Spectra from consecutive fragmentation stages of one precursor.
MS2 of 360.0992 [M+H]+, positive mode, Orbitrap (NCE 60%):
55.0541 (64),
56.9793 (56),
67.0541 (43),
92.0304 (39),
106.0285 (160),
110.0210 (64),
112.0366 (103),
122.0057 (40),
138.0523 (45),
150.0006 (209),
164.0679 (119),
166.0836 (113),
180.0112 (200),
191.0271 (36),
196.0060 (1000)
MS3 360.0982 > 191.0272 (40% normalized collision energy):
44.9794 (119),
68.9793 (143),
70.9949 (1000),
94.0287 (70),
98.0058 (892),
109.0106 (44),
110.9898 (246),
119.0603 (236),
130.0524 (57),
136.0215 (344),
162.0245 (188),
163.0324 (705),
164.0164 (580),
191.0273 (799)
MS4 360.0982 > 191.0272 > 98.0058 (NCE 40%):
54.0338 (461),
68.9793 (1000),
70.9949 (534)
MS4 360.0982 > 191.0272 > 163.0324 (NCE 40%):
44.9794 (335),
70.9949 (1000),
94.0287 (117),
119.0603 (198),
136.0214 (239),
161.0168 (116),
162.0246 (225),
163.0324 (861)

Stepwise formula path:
C15H17F3N3O2S+ -(C6H10F3NO)-> C9H7N2OS+ -(CO)-> C8H7N2S+
Q: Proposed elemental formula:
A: C15H16F3N3O2S
Q: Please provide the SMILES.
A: O=C(NCC1CCN(CC(F)(F)F)C1)c1csc(-c2ccoc2)n1
